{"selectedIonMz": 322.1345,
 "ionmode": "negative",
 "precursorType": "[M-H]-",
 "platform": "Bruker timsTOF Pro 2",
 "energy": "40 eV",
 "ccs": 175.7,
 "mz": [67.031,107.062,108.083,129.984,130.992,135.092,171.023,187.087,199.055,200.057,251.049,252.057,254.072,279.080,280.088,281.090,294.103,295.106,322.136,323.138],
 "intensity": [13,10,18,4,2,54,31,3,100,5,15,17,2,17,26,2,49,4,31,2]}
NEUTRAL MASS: 323.1416
PRECURSOR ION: C14H20N5O2S-
FRAGMENTS: 294.103 C12H16N5O2S-, 280.088 C11H14N5O2S-, 279.080 C11H13N5O2S-, 252.057 C9H10N5O2S-, 251.049 C9H9N5O2S-, 199.055 C8H11N2O2S-, 171.023 C6H7N2O2S-, 135.092 C8H11N2-
NEUTRAL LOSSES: C2H4 (ethylene) to 294.103; C3H6 (propene) to 280.088
FORMULA: C14H21N5O2S
RDBE: 7
GROUPS: aniline nitrogen, sulfonamide, pyrazole
SMILES: CC(C)n1cc(NS(=O)(=O)c2ccnn2CC2CCC2)cn1
